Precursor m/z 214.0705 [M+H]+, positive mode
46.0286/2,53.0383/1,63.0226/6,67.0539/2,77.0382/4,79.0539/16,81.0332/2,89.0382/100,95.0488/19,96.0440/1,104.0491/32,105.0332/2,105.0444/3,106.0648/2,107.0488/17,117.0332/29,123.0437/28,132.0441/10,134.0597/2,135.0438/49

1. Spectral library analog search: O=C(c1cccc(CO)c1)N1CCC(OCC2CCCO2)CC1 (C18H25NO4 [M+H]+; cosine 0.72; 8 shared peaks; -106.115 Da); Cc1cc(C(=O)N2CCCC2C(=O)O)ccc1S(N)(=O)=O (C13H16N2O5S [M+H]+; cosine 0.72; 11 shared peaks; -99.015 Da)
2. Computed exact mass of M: 213.0637
3. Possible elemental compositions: C7H13F2NO2S (-1.3 ppm), C9H11NO5 (-2.3 ppm), C10H12FNOS (+4.0 ppm); 4 CHNOPSFCl formulas within 5 ppm
4. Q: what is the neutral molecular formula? C9H11NO5
5. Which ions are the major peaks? 135.0438 C8H7O2+, 123.0437 C7H7O2+, 117.0332 C8H5O+, 107.0488 C7H7O+, 104.0491 C7H6N+, 95.0488 C6H7O+, 89.0382 C7H5+, 79.0539 C6H7+
6. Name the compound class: Organic acids and derivatives > Carboxylic acids and derivatives > Amino acids, peptides, and analogues
7. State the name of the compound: droxidopa
8. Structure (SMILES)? c1(O)ccc(C(O)C(N)C(=O)O)cc1O
9. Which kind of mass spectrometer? Orbitrap ID-X
10. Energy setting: NCE 60
